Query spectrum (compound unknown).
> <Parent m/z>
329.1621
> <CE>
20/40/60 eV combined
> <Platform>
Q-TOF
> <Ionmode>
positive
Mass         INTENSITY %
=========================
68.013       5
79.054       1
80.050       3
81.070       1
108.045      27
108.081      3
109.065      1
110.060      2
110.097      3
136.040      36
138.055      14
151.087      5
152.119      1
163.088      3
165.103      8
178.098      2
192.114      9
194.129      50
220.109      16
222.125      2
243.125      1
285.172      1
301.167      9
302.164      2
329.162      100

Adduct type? [M+H]+
Molecular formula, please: C17H20N4O3
Deduced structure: Cc1nnc(C23CCCC2CN(C(=O)c2conc2C2CC2)C3)o1
